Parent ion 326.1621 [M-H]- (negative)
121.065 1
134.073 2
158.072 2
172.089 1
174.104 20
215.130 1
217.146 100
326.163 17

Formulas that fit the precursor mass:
C17H21N5O2 (-0.5 ppm), C14H22FN5O3 (-3.9 ppm), C14H27F2NO3S (+4.3 ppm), C11H26ClN5O4 (+6.2 ppm), C10H26N5O5P (+6.8 ppm); 27 CHNOPSFCl formulas within 10 ppm
What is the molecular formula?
C17H21N5O2
What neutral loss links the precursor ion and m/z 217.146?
C5H3NO2
Structure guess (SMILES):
O=C(Cc1ccon1)N1CC(c2nc(C3CC3)n[nH]2)C(C2CC2)C1
Instrument:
Bruker timsTOF Pro 2
Collision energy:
20/40/60 eV combined
CCS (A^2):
192.4
